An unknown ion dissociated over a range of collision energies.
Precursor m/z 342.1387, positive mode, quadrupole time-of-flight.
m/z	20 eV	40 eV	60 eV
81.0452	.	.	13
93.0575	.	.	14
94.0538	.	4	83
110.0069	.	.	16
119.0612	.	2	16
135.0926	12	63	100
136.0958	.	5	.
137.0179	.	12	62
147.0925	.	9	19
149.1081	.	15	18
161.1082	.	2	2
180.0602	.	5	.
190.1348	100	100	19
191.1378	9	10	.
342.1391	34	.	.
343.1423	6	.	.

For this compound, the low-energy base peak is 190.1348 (C11H16N3+) and the high-energy base peak is 135.0926 (C8H11N2+).
ADDUCT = [M+H]+
FRAGMENTS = 190.1348 C11H16N3+; 149.1081 C9H13N2+; 147.0925 C9H11N2+; 137.0179 C6H5N2S+; 135.0926 C8H11N2+; 119.0612 C7H7N2+; 94.0538 C5H6N2+; 93.0575 C6H7N+
FORMULA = C17H19N5OS
SMILES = CC(c1nc(-c2cccs2)no1)N1CCc2c(ncn2C2CC2)C1
